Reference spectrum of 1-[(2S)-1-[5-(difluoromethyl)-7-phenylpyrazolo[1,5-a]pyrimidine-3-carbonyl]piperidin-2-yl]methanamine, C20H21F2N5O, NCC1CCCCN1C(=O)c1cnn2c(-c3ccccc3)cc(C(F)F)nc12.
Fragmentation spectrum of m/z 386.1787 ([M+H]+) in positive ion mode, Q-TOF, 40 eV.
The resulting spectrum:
	81.0701;2 C6H9+
	98.0968;8 C6H12N+
	272.0638;100 C14H8F2N3O+
	368.1687;6 C20H20F2N5+
	369.1527;12 C20H19F2N4O+
Collision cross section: 198.3
